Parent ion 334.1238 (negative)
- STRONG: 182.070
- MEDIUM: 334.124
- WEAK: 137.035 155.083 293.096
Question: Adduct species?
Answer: [M-H]-
Question: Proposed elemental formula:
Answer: C16H21N3O3S
Question: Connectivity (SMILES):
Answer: Cc1noc(C(NC(=O)C(C)c2ccsc2)C2CCOCC2)n1
Question: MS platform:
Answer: Bruker timsTOF Pro 2
Question: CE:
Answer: 20 eV
Question: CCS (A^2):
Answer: 182.6
